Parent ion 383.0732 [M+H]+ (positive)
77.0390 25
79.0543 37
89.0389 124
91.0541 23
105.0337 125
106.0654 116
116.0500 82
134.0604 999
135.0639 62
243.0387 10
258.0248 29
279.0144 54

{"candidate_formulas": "C13H20Cl2F4N2S (-0.3 ppm), C18H17Cl2FN2O2 (+2.1 ppm), C10H12F2N6O8 (-6.7 ppm), C10H16FN6O5PS (+9.1 ppm), C13H19F5O3S2 (-9.6 ppm); 198 CHNOPSFCl formulas within 10 ppm", "formula": "C18H17Cl2FN2O2", "fragments": "134.0604 C8H8NO+; 116.0500 C8H6N+; 106.0654 C7H8N+; 105.0337 C7H5O+; 89.0389 C7H5+", "groups": "amide; primary amine; benzene ring; morpholine; aryl fluoride; aryl chloride", "smiles": "c1cc(C(=O)N2CCOC(c3cc(F)c(Cl)cc3Cl)C2)ccc1CN", "instrument": "Bruker timsTOF Pro 2", "collision_energy": "40 eV", "ccs": "187.3"}
